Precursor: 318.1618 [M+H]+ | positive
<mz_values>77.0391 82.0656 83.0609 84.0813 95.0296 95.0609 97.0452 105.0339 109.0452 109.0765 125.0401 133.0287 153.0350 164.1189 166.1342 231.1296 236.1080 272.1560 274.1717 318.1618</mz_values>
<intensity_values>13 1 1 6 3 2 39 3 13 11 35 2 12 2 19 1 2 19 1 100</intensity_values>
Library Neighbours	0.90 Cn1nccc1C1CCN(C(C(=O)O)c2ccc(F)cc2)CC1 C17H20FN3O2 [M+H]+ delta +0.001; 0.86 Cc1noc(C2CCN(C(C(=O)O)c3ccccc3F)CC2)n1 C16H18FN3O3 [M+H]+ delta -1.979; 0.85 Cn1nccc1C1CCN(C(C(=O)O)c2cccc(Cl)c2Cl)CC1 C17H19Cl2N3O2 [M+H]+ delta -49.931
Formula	C17H20FN3O2
Precursor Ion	C17H21FN3O2+
Smiles	Cn1nccc1C1CCN(C(C(=O)O)c2ccccc2F)CC1
Name	2-(2-fluorophenyl)-2-[4-(1-methyl-1H-pyrazol-5-yl)piperidin-1-yl]acetic acid
Instrument	Bruker timsTOF Pro 2
Collision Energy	stepped 20/40/60 eV
Ccs	177.0
